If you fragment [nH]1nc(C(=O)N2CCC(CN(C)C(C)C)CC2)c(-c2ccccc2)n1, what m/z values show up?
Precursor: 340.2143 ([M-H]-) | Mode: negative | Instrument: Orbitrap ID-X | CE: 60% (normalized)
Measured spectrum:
big peaks [30-100%]: m/z 89.039, 115.042, 117.045
mid-size peaks [5-30%]: m/z 41.003, 41.998, 65.998, 116.050, 157.064, 213.077, 253.109, 310.167, 340.213
